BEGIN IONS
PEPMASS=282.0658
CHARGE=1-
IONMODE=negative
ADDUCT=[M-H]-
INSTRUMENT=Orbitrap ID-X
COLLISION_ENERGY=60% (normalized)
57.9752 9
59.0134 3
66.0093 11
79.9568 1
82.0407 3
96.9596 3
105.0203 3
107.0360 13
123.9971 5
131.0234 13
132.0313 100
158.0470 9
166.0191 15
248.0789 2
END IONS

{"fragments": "166.0191 C5H4N5S-; 158.0470 C7H4N5-; 132.0313 C5H2N5-; 131.0234 C5HN5-", "formula": "C10H13N5O3S", "smiles": "Nc1nc(S)c2ncn(C3CC(O)C(CO)O3)c2n1"}
